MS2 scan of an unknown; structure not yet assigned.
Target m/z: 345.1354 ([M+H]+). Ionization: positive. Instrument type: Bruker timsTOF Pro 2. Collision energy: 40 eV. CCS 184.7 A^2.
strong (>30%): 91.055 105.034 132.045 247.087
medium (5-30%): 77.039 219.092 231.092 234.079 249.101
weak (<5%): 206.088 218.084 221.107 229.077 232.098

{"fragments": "247.087 C16H11N2O+, 219.092 C15H11N2+, 132.045 C8H6NO+, 105.034 C7H5O+, 91.055 C7H7+", "formula": "C20H16N4O2", "rdbe": "15", "groups": "amide, benzene ring, pyrazole", "smiles": "c1(-c2cc(C(=O)Nc3ccccc3Cn3cccn3)no2)ccccc1"}
